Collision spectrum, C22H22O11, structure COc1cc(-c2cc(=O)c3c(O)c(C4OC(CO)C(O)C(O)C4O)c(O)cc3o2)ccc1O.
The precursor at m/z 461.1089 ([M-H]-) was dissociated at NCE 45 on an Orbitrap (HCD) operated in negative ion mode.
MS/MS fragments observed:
**big peaks (above 30% of base peak)** 298.048	341.066
**mid-size peaks (5-30%)** 313.071	353.066	371.077
**small peaks (below 5%)** 297.040	299.056	311.055	312.063	383.077
